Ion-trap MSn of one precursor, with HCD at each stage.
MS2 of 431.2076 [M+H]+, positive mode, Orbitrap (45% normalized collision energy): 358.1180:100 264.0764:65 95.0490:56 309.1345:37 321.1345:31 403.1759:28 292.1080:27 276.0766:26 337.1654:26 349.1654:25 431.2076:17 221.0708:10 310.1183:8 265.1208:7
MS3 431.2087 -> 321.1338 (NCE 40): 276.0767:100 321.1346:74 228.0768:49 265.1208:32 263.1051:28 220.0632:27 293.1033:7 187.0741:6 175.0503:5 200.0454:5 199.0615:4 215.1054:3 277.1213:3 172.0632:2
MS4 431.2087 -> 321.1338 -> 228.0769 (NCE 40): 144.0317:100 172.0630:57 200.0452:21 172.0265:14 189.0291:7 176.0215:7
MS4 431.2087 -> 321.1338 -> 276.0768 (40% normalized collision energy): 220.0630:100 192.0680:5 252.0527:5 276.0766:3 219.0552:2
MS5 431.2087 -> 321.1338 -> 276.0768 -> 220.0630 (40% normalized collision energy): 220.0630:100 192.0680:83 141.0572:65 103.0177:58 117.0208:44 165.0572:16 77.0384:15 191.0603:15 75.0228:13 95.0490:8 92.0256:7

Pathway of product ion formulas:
C25H27N4O3+ -(C7H10O)-> C18H17N4O2+ -(C2H7N)-> C16H10N3O2+ -(C2H2NO)-> C14H8N2O+
Formula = C25H26N4O3
Smiles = CCN(CC)c1nc2cc(C(=O)NCc3ccc(C)o3)ccc2c(=O)n1-c1ccccc1
